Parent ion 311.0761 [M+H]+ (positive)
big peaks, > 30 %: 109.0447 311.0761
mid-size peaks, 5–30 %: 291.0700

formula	C16H11FN4S
fragments	291.0700 C16H11N4S+, 109.0447 C7H6F+
diagnostic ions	109.0447 = fluorobenzyl
groups	thioether; benzene ring; indole; aryl fluoride
smiles	Fc1ccc(CSc2nnc3c(n2)[nH]c2ccccc23)cc1
instrument	Orbitrap ID-X
collision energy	NCE 20%
